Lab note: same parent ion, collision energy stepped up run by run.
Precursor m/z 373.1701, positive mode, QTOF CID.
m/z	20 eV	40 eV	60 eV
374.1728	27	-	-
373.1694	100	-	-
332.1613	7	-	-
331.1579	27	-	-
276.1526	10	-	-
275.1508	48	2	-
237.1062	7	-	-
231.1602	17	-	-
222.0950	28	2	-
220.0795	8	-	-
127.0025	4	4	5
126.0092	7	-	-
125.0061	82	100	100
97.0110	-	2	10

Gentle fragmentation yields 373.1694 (C19H25N4O2S+) as the main ion, while stronger fragmentation makes 125.0061 (C6H5OS+) the main ion.
adduct: [M+H]+
fragments: 331.1579 C17H23N4OS+; 275.1508 C14H19N4O2+; 231.1602 C13H19N4+; 222.0950 C12H16NOS+; 125.0061 C6H5OS+
formula: C19H24N4O2S
name: N-[1-(5-methylthiophene-2-carbonyl)azepan-4-yl]-N-[(pyrimidin-5-yl)methyl]acetamide
smiles: CC(=O)N(Cc1cncnc1)C1CCCN(C(=O)c2ccc(C)s2)CC1
